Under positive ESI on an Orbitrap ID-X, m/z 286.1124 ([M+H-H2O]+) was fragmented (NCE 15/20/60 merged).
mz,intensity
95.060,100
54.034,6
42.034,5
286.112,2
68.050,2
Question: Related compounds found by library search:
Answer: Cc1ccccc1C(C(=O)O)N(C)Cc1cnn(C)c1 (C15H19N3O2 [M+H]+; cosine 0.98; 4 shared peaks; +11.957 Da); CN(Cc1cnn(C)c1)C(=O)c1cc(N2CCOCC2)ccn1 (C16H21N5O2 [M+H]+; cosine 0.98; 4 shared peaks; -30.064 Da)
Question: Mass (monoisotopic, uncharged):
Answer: 303.1154
Question: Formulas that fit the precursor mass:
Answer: C14H23ClNO2P (+0.6 ppm), C9H20F2N3O4P (-0.9 ppm), C14H17N5OS (+1.0 ppm), C11H24ClFNO3P (-3.1 ppm); 18 CHNOPSFCl formulas within 5 ppm
Question: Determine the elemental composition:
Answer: C14H17N5OS
Question: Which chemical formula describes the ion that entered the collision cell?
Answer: C14H16N5S+
Question: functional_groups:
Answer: alcohol; thiophene; pyrazole
Question: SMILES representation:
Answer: Cn1cc(Cn2cc(CC(C)(O)c3cccs3)nn2)cn1
